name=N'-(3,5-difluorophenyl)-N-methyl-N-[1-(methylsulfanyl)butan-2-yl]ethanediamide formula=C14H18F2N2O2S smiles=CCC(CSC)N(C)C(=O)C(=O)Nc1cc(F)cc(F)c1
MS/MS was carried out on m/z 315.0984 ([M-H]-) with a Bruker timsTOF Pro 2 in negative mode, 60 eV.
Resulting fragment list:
Major (>30%): 128.032 [C6H4F2N-] | Moderate (5-30%): 88.019 [C6H2N-], 108.026 [C6H3FN-], 108.029, 113.998, 134.006, 154.010 [C7H2F2NO-] | Minor (<5%): 86.003 [C6N-], 113.020 [C6H3F2-], 142.045 [C7H6F2N-], 142.051
Ion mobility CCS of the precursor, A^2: 169.1
